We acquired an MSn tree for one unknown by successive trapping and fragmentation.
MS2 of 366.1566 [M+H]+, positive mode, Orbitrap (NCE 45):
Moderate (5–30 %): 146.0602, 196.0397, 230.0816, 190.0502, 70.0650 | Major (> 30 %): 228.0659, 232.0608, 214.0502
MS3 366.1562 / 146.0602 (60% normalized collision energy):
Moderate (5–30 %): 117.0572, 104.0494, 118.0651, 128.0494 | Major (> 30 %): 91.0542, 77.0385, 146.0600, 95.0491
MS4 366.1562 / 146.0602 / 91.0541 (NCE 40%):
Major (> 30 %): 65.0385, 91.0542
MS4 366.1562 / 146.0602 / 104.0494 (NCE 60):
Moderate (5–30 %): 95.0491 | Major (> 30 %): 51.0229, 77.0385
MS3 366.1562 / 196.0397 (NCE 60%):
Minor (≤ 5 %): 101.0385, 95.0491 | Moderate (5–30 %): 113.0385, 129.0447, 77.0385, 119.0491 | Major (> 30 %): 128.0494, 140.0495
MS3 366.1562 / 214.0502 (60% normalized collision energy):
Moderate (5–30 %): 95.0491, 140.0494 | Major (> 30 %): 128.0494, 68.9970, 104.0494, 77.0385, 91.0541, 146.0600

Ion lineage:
C19H20N5O3+, minus C7H14N4O gives C12H6NO2+
C19H20N5O3+, minus C7H12N4 gives C12H8NO3+
1. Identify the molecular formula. C19H19N5O3
2. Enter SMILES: COc1cc(=O)n(-c2ccccc2)cc1C(=O)N1CCC(n2nccn2)C1
